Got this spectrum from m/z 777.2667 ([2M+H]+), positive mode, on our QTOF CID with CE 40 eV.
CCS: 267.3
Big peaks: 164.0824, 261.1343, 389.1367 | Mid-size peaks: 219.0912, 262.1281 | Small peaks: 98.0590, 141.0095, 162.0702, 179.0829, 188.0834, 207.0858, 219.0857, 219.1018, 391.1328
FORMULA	C19H21ClN4O3
FRAGMENTS	261.1343 C13H17N4O2+, 164.0824 C8H10N3O+, 141.0095 C7H6ClO+
SMILES	CCC(CNC(=O)c1cc(Cn2cc(C)cn2)on1)Oc1ccccc1Cl
